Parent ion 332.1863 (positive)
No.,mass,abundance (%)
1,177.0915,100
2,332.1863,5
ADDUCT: [M+H]+
NEUTRAL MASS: 331.1784
FORMULA: C19H25NO4
FRAGMENTS: 177.0915 C11H13O2+
GROUPS: methoxy, tertiary amine, benzene ring, furan
SMILES: COCCN(Cc1ccco1)Cc1cc(OC)cc2c1OC(C)C2
INSTRUMENT: Bruker timsTOF Pro 2
COLLISION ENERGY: 20 eV
CCS: 176.3
